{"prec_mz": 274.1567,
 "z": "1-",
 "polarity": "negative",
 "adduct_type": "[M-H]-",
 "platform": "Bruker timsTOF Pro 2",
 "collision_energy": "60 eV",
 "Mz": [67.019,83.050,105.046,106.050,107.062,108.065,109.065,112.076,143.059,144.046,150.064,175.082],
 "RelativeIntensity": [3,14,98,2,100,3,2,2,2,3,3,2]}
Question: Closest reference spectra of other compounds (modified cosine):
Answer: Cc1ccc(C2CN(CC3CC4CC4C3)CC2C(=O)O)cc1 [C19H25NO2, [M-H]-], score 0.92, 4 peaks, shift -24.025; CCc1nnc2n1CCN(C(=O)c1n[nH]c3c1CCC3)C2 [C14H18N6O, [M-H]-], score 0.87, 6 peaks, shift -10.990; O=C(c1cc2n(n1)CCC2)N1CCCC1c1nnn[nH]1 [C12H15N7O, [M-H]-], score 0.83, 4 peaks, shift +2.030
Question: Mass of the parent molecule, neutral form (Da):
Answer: 275.1634
Question: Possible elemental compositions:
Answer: C15H21N3O2 (+2.2 ppm), C14H26ClNO2 (-4.5 ppm), C8H18FN9O (+7.8 ppm); 8 CHNOPSFCl formulas within 10 ppm
Question: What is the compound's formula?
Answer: C15H21N3O2
Question: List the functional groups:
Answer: amide; alcohol; pyrazole
Question: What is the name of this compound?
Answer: N-{[1-(1-hydroxycyclobutyl)cyclopropyl]methyl}-1H,4H,5H,6H-cyclopenta[c]pyrazole-3-carboxamide
Question: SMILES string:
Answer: O=C(NCC1(C2(O)CCC2)CC1)c1n[nH]c2c1CCC2
